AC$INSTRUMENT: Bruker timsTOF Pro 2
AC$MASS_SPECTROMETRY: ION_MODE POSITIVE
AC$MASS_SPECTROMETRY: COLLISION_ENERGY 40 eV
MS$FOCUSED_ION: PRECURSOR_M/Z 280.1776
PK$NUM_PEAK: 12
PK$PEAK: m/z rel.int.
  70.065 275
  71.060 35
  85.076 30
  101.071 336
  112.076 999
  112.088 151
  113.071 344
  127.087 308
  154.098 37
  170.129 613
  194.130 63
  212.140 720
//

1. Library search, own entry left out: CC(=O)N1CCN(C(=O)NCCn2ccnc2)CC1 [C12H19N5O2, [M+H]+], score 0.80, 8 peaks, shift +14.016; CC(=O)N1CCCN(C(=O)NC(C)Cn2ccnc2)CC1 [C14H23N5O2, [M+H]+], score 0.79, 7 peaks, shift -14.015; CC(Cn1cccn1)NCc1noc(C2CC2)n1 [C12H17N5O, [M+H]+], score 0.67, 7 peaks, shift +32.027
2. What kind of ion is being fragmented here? [M+H]+
3. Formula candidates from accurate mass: C10H22FN5O3 (-1.2 ppm), C13H21N5O2 (+2.9 ppm), C11H26N3O3P (-3.1 ppm); 8 CHNOPSFCl formulas within 10 ppm
4. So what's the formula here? C13H21N5O2
5. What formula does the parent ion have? C13H22N5O2+
6. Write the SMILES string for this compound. CC(=O)N1CCN(C(=O)NC(C)Cn2ccnc2)CC1
